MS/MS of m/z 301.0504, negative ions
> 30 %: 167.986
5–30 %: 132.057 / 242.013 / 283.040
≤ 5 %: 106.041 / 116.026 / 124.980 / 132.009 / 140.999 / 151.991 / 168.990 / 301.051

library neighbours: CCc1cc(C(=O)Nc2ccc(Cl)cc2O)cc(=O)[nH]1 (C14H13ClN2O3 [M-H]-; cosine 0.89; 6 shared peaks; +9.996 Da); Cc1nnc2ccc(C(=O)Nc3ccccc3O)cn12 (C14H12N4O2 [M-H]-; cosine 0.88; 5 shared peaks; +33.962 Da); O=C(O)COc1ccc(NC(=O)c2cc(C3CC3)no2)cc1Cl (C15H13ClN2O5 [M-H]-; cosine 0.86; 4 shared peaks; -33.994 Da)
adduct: [M-H]-
candidate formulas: C14H11ClN4O2 (+2.1 ppm), C17H9F3O2 (+7.3 ppm), C8H16Cl2N4O4 (+9.3 ppm), C11H21Cl2O3P (-9.5 ppm), C9H9ClF2N8 (-9.9 ppm); 71 CHNOPSFCl formulas within 10 ppm
formula: C14H11ClN4O2
smiles: Cc1[nH]nc2ncc(C(=O)Nc3cccc(Cl)c3O)cc12
instrument: Bruker timsTOF Pro 2
collision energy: 40 eV
ccs: 168.7
